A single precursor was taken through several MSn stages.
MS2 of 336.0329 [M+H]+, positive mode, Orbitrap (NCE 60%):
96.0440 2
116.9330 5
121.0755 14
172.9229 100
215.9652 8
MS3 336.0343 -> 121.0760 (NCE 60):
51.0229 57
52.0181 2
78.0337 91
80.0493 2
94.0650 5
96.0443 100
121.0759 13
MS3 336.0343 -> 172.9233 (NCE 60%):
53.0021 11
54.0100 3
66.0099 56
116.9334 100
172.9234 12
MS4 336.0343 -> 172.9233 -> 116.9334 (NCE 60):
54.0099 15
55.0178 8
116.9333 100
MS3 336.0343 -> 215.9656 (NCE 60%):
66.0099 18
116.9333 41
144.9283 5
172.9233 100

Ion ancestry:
C14H15BrN3O2+ -(C7H6BrNO2)-> C7H9N2+
C14H15BrN3O2+ -(C9H13N3)-> C5H2BrO2+ -(C2O2)-> C3H2Br+
C14H15BrN3O2+ -(C7H8N2)-> C7H7BrNO2+
Question: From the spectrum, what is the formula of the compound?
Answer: C14H14BrN3O2
Question: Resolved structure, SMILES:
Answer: O=C(c1ccc(Br)o1)N1CCN(c2ccccn2)CC1
Question: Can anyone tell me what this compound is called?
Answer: 1-(5-bromo-2-furoyl)-4-(2-pyridinyl)piperazine
